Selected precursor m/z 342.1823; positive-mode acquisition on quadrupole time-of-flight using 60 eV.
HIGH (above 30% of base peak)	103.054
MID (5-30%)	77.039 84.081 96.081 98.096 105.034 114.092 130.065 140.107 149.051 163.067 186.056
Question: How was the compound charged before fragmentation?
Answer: [M+H]+
Question: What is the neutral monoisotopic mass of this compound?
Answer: 341.1739
Question: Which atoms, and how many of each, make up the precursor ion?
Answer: C19H24N3O3+
Question: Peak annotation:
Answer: 186.056 C11H8NO2+, 140.107 C8H14NO+, 96.081 C6H10N+
Question: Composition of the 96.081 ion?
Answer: C6H10N+
Question: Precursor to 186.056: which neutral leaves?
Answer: C8H16N2O
Question: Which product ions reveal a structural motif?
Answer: 77.039 = phenyl
Question: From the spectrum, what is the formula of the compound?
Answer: C19H23N3O3
Question: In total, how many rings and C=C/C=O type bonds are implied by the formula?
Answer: 10
Question: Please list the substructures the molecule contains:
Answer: amide, tertiary amine, benzene ring, morpholine, pyrrolidine
Question: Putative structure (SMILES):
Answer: c1(CC(=O)NCC2CN3CCCC3CO2)coc(-c2ccccc2)n1
